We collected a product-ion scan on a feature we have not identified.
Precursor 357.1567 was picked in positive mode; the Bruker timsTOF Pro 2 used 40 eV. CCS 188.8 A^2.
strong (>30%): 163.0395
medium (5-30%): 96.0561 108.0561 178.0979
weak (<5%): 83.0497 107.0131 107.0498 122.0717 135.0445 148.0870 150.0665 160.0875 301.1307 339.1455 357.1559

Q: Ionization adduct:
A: [M+H]+
Q: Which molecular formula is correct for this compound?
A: C18H20N4O4
Q: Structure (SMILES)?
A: O=C(NC1CCOCC1Nc1ccncn1)c1cccc2c1OCCO2
